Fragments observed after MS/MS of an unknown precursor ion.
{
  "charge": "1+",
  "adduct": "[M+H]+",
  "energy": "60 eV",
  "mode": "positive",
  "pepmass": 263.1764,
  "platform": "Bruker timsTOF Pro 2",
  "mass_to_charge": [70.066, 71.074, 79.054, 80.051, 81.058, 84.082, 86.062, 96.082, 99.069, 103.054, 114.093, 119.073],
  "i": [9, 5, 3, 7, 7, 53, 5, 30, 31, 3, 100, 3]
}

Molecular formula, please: C15H22N2O2. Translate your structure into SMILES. c1ccc(NC(=O)CN2CCOC(C)C2)cc1CC.
